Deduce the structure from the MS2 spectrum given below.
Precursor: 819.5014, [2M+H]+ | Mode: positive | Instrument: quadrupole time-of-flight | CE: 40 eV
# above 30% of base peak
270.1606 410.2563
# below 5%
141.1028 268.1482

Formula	C23H31N5O2
Smiles	COc1ccccc1-c1ccnc(C2CCN(C(=O)NC3CCCCNC3)CC2)n1
Name	N-(azepan-3-yl)-4-[4-(2-methoxyphenyl)pyrimidin-2-yl]piperidine-1-carboxamide
